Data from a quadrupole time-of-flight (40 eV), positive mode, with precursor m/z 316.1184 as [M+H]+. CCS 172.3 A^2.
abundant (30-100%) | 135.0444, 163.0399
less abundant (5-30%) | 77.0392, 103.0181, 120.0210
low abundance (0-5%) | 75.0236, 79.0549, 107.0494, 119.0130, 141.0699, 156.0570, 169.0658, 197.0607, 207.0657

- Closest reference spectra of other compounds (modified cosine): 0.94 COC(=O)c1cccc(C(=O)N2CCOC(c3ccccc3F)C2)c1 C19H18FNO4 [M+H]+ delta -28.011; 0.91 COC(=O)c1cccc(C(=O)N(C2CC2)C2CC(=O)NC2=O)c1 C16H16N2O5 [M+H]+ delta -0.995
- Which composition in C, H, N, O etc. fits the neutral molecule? C17H17NO5
- Can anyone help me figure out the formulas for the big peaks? 163.0399 C9H7O3+, 135.0444 C8H7O2+, 120.0210 C7H4O2+, 107.0494 C7H7O+, 103.0181 C7H3O+, 77.0392 C6H5+, 75.0236 C6H3+
- Which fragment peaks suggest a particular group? 77.0392 = phenyl
- Compound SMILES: O=C(c1cccc(C(=O)OC)c1)N1CCOC(c2ccco2)C1
